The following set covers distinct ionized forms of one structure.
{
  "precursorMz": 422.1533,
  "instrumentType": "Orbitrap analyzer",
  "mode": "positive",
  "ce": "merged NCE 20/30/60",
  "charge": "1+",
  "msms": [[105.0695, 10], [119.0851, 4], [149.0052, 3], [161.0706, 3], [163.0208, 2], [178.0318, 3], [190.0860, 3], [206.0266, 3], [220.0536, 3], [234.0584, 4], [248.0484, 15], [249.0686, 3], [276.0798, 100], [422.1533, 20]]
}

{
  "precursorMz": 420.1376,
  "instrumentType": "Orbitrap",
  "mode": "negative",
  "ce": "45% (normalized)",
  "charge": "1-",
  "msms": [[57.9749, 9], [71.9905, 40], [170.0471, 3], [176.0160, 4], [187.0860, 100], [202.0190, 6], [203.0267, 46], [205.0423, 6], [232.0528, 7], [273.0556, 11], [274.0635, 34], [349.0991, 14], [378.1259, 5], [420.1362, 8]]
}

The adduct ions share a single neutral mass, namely 421.1460 from 422.1533 as [M+H]+; 421.1449 from 420.1376 as [M-H]-.
Elemental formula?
C23H23N3O3S
Major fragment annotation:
from the [M-H]- precursor, 378.1259 C21H20N3O2S-; 202.0190 C10H6N2OS-; 176.0160 C9H6NOS-
Putative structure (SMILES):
CCN1C(=O)COc2ccc(-c3csc(NC(=O)CCc4ccc(C)cc4)n3)cc21
